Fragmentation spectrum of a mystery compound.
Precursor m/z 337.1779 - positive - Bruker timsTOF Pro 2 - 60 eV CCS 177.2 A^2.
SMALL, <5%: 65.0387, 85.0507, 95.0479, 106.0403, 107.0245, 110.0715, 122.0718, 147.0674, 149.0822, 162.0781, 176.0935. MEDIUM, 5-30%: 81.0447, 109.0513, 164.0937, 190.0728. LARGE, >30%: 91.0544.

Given [M+H]+, one obtains M = 337.1779 - 1.0073 = 336.1706 Da.
10 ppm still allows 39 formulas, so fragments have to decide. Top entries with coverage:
C15H21FN6O2 -1.1 ppm, 100%
C18H20N6O +2.3 ppm, 100%
C17H24N2O5 +6.3 ppm, 100%
The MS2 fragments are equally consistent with C18H20N6O and with C17H24N2O5; C18H20N6O is the formula (+2.3 ppm, RDBE 12).
Breaking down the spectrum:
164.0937 C7H10N5+, loss of C11H11NO
162.0781 C7H8N5+, loss of C11H13NO
91.0544 C7H7+, loss of C11H14N6O; benzyl/tropylium
81.0447 C4H5N2+, loss of C14H16N4O
Fragment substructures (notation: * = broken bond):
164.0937 *Nc1c(C)c(C)nc2ncnn12
162.0781 *Nc1c(C)c(C)nc2ncnn12
91.0544 *Cc1ccccc1
Formula C18H20N6O - structure Cc1nc2ncnn2c(NC2CC(=O)N(Cc3ccccc3)C2)c1C.
